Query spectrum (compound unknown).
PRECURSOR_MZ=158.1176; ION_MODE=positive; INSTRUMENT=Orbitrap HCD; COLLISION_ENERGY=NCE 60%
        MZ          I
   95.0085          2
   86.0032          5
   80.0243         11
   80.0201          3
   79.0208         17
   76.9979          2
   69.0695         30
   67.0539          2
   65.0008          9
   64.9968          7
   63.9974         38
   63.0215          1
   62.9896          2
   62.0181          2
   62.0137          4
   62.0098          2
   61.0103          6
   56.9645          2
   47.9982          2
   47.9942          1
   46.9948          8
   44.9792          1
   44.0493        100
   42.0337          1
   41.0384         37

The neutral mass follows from [M+H]+ as 158.1176 - 1.0073 = 157.1103 Da.
Just C8H15NO2 matches inside 5 ppm; mass error +0.3 ppm, RDBE 2.
Which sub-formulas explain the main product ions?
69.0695 C5H9+, loss of C3H7NO2
44.0493 C2H6N+, loss of C6H10O2
41.0384 C3H5+, loss of C5H11NO2
Portions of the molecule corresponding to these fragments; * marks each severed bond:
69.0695 *C1CCCC1
Best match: CC(NC1CCCC1)C(=O)O [C8H15NO2]
